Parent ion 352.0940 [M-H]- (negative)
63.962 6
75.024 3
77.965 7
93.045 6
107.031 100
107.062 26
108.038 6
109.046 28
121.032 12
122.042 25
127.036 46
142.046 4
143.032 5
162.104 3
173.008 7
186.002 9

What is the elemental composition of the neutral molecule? C16H17F2N3O2S. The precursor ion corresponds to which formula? C16H16F2N3O2S-. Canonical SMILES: Cc1cc(S(=O)(=O)NC2CCN(c3ccccn3)C2)c(F)cc1F. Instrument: Bruker timsTOF Pro 2. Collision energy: 60 eV. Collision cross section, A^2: 182.0.
